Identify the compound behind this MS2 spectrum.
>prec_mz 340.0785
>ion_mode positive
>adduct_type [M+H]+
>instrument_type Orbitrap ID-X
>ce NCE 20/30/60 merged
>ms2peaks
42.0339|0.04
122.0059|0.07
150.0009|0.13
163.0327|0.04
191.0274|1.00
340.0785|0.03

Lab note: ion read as [M+H]+, so M = 340.0785 - 1.0073 = 339.0712 Da.
With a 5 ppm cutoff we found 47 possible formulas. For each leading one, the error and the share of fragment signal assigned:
C14H17N3O3S2 +0.3 ppm, 100%
C12H11F2N7OS -0.5 ppm, 100%
C9H12F3N7O2S -3.8 ppm, 100%
Tie-break: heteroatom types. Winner C14H17N3O3S2 (+0.3 ppm, RDBE 8); runner-up C12H11F2N7OS needs more element kinds.
Product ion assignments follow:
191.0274 C9H7N2OS+, loss of C5H11NO2S
163.0327 C8H7N2S+, loss of C6H11NO3S
42.0339 C2H4N+, loss of C12H14N2O3S2
Here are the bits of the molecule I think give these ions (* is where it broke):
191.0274 *C(=O)c1cn(C)nc1-c1cccs1
163.0327 *c1cn(C)nc1-c1cccs1
With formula C14H17N3O3S2, the structure that explains the spectrum is Cn1cc(C(=O)N2CCC(S(C)(=O)=O)C2)c(-c2cccs2)n1.
